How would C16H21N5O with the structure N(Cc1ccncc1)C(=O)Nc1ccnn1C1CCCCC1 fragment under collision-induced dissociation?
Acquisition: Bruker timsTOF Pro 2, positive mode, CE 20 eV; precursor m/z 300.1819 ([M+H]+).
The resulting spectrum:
84.056	13	C3H6N3+
109.077	9	C6H9N2+
135.056	61	C7H7N2O+
166.134	34	C9H16N3+
218.104	100	C10H12N5O+
300.183	58	C16H22N5O+
